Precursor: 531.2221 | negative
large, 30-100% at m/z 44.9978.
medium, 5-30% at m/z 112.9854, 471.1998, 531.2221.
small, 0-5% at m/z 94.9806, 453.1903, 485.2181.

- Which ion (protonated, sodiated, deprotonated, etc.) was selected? [M+HCOO]-
- Neutral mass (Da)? 486.2254
- What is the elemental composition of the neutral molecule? C27H34O8
- Metabolite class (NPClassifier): Terpenoids; Triterpenoids
- Please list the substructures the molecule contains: ester; lactone; ketone; alcohol; methoxy; furan
- Name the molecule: Methyl 6-hydroxyangolensate
- Predicted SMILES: o1ccc(C2OC(=O)CC34OC5CC(=O)C(C)(C)C(C(O)C(=O)OC)C5(C)C(CCC23C)C4=C)c1
- Instrument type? Orbitrap ID-X
- Collision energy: NCE 15%
